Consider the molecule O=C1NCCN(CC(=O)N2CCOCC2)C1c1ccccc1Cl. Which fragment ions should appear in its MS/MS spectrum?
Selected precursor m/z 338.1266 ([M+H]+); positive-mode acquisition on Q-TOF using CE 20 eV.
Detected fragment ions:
171.1129; 8 | 195.0687; 15 | 223.0638; 38 | 310.1321; 100 | 338.1271; 45
